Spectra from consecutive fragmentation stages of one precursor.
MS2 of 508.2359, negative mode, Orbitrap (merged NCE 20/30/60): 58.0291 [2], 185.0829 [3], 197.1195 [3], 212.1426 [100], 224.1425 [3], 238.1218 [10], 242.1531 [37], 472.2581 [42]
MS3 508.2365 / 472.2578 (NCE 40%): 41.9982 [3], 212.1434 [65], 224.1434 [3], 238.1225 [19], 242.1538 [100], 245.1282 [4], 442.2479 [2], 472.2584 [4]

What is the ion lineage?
C29H35ClN3O3-, minus ClH gives C29H34N3O3-
Adduct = [M+Cl]-
Formula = C29H35N3O3
Smiles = CCc1cccc2c3c([nH]c12)C(CC)(CC(=O)NCC1CC(=O)N(Cc2ccccc2)C1)OCC3
